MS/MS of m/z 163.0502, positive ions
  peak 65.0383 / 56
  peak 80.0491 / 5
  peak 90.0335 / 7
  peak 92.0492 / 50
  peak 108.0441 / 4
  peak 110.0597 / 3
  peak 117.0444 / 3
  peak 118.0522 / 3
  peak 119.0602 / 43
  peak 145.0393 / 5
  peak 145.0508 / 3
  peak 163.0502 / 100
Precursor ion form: [M+H]+
Formula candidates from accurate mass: C8H6N2O2 (0.0 ppm)
Top-ranked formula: C8H6N2O2
In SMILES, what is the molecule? O=C(O)c1ccc2[nH]ncc2c1
What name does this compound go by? 1H-indazole-5-carboxylic Acid
MS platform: Orbitrap ID-X
Energy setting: merged NCE 20/45/60
